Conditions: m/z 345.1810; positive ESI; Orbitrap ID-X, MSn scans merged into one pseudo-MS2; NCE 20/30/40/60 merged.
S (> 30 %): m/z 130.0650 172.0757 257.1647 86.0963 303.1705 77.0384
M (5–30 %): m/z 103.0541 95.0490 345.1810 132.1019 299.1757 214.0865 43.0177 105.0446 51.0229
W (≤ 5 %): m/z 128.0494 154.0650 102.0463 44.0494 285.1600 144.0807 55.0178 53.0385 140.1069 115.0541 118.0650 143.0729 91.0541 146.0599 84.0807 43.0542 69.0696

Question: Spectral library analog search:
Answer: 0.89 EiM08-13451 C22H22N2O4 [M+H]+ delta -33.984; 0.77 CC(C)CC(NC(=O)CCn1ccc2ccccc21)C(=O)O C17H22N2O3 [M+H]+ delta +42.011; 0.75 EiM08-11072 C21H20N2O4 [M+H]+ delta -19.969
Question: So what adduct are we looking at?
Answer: [M+H]+
Question: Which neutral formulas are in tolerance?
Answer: C19H24N2O4 (+0.3 ppm), C9H22F2N8O4 (+1.5 ppm), C12H24N8O2S (-1.7 ppm), C12H30ClN4O3P (-2.0 ppm), C13H25N6O3P (+3.3 ppm); 27 CHNOPSFCl formulas within 5 ppm
Question: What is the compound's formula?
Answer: C19H24N2O4
Question: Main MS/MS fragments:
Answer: 257.1647 C16H21N2O+, 172.0757 C11H10NO+, 130.0650 C9H8N+
Question: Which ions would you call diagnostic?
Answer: 130.0650 = indolylmethyl (quinolinium), 86.0963 = leucine/isoleucine immonium, 77.0384 = phenyl
Question: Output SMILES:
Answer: CC(=O)c1cn(CCC(=O)NC(CC(C)C)C(=O)O)c2ccccc12
